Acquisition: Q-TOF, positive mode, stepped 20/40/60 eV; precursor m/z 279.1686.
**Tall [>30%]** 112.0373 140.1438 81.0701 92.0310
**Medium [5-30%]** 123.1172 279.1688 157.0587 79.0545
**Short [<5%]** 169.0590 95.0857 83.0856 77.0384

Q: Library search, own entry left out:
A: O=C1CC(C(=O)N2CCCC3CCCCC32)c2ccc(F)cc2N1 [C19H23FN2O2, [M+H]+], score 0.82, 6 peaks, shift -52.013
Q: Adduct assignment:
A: [M+H]+
Q: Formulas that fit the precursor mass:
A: C13H21F3N2O (+2.6 ppm), C11H18N8O (+3.5 ppm), C11H26N4S2 (+5.2 ppm), C15H22N2O3 (-6.2 ppm); 13 CHNOPSFCl formulas within 10 ppm
Q: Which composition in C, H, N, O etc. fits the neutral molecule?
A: C13H21F3N2O
Q: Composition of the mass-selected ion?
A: C13H22F3N2O+
Q: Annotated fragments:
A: 140.1438 C9H18N+; 123.1172 C9H15+; 112.0373 C3H5F3N+; 92.0310 C3H4F2N+; 81.0701 C6H9+
Q: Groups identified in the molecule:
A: amide, secondary amine, trifluoromethyl
Q: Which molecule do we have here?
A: N-(2-cyclohexylcyclopropyl)-2-[(2,2,2-trifluoroethyl)amino]acetamide
Q: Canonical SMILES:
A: O=C(CNCC(F)(F)F)NC1CC1C1CCCCC1
